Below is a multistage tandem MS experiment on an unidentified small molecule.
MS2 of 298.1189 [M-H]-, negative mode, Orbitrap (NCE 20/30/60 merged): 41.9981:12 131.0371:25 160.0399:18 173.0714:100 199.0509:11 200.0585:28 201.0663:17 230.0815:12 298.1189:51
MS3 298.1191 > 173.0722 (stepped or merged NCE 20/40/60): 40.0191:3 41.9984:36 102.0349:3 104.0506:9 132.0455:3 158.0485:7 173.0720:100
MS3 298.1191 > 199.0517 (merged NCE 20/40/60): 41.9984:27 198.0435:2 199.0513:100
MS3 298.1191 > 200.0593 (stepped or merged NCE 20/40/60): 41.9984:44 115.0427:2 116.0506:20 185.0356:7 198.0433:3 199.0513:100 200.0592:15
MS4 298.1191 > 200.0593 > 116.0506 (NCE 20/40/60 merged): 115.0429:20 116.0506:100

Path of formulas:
C16H16N3O3- -(C6H7NO2)-> C10H9N2O-
C16H16N3O3- -(C5H9NO)-> C11H7N2O2-
C16H16N3O3- -(C5H8NO)-> C11H8N2O2- -(C3H2NO2)-> C8H6N-
{"formula": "C16H17N3O3", "smiles": "Cc1noc(-c2ccccc2)c1NC(=O)C1CCNC(=O)C1"}
